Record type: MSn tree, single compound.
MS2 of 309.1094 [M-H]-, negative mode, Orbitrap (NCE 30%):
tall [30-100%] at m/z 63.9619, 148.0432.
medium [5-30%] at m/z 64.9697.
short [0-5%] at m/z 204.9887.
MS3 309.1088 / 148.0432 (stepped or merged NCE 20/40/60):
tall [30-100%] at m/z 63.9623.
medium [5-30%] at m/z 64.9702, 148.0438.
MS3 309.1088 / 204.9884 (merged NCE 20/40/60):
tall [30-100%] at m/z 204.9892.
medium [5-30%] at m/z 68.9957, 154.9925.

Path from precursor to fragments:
C12H19F2N2O3S-, minus C7H9F2NO gives C5H10NO2S-
Composition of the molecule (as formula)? C12H20F2N2O3S. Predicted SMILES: O=C(NC1CCC(F)(F)CC1)N1CCCS(=O)(=O)CC1.
